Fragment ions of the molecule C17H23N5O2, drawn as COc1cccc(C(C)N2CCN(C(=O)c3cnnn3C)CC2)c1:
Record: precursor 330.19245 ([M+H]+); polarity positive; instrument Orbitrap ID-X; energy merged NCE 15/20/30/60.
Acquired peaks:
#	m/z	intensité	attribution
1	135.08029	100	C9H11O+
2	196.11940	77	C8H14N5O+
3	105.06964	49	C8H9+
4	79.05396	18	C6H7+
5	103.05398	15	C8H7+
6	120.05682	8	C8H8O+
7	330.19196	6	C17H24N5O2+
8	95.04891	5	C6H7O+
9	113.07076	4	C5H9N2O+
10	168.11333	3
11	70.06486	3	C4H8N+
12	85.07575	2	C4H9N2+
